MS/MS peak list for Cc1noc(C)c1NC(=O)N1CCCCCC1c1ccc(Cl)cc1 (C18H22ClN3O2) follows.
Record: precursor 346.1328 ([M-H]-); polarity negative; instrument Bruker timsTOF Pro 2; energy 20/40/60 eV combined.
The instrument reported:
low [<5%] at m/z 111.0565 [C5H7N2O-] 193.0982 [C10H13N2O2-].
mid [5-30%] at m/z 70.0306 [C3H4NO-] 97.0172 111.0014 [C6H4Cl-] 261.0797 302.1453 [C17H21ClN3-] 305.1058 [C16H18ClN2O2-].
high [>30%] at m/z 98.0255 138.0436 346.1330 [C18H21ClN3O2-].
